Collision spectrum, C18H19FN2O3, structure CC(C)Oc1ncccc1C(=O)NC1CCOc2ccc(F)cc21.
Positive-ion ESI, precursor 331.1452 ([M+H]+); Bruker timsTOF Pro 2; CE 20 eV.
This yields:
m/z 151.0558, intensità 100
m/z 139.0506, intensità 57
m/z 122.0240, intensità 22
m/z 164.0710, intensità 14
m/z 181.0976, intensità 7
m/z 123.0608, intensità 4
m/z 289.0976, intensità 3
